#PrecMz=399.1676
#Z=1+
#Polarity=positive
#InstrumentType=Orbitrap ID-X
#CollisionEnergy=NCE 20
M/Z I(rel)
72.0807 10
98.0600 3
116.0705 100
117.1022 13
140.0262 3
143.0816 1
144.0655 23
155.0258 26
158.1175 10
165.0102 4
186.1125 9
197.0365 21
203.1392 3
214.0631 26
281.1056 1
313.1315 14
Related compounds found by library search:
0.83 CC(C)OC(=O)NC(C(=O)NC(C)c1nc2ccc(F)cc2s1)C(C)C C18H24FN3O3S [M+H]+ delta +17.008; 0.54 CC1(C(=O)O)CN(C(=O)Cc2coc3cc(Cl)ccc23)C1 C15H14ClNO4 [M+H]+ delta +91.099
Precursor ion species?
[M+H]+
Which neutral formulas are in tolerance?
C19H27ClN2O5 (-1.3 ppm), C18H27FN4OS2 (-1.8 ppm), C19H30Cl2F2O2 (+3.1 ppm), C12H24ClF5N6O (-4.3 ppm); 59 CHNOPSFCl formulas within 5 ppm
Top-ranked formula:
C19H27ClN2O5
Any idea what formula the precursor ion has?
C19H28ClN2O5+
Signature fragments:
72.0807 = valine immonium
Class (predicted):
Peptidomimetics / Hybrid peptides
Molecular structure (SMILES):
COC(=O)CC(NC(=O)C(NC(=O)OC(C)C)C(C)C)c1ccc(Cl)cc1
Which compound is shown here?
(S,S)-Valifenalate
